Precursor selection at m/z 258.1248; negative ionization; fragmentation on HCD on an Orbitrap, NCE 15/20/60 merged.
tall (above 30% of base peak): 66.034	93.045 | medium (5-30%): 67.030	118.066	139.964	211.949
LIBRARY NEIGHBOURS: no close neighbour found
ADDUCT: [M-H]-
NEUTRAL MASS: 259.1321
FORMULA: C14H17N3O2
FRAGMENTS: 93.045 C5H5N2-, 67.030 C3H3N2-, 66.034 C4H4N-
SMILES: CN(CCn1cccn1)C(C(=O)O)c1ccccc1
